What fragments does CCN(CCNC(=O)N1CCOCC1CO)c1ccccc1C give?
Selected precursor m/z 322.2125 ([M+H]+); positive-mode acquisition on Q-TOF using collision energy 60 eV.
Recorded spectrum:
[187.108, 1.00] <C8H15N2O3+>
[169.097, 0.17] <C8H13N2O2+>
[139.088, 0.12] <C7H11N2O+>
[134.097, 0.12] <C9H12N+>
[131.082, 0.18] <C5H11N2O2+>
[120.081, 0.37] <C8H10N+>
[114.055, 0.10] <C5H8NO2+>
[113.071, 0.68] <C5H9N2O+>
[100.076, 0.23] <C5H10NO+>
[98.060, 0.15] <C5H8NO+>
[70.065, 0.23] <C4H8N+>
[70.029, 0.81] <C3H4NO+>
